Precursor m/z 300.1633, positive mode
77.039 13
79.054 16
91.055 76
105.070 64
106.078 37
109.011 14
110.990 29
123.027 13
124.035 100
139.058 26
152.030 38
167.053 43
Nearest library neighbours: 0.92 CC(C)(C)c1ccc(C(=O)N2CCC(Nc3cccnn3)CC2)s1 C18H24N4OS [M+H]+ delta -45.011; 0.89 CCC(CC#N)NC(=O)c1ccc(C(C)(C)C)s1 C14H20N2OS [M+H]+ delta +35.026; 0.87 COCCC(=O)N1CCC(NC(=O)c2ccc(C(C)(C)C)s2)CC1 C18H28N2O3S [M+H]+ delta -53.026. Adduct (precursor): [M+H]+. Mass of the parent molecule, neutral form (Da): 299.1555. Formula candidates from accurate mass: C13H19F2N5O (+0.9 ppm), C15H25NO3S (+1.7 ppm), C12H26FNO4S (-2.1 ppm), C16H18FN5 (+4.7 ppm), C13H22FN5S (-6.6 ppm); 20 CHNOPSFCl formulas within 10 ppm. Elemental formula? C15H25NO3S. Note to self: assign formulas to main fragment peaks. 167.053 C9H11OS+, 152.030 C8H8OS+, 139.058 C8H11S+, 124.035 C7H8S+, 110.990 C5H3OS+. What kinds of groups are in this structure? amide; alcohol; thiophene. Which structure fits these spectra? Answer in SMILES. CN(CC(C)(CO)CO)C(=O)c1ccc(C(C)(C)C)s1. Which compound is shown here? 5-tert-butyl-N-[3-hydroxy-2-(hydroxymethyl)-2-methylpropyl]-N-methylthiophene-2-carboxamide. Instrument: Bruker timsTOF Pro 2. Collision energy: 60 eV. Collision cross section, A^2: 174.0.
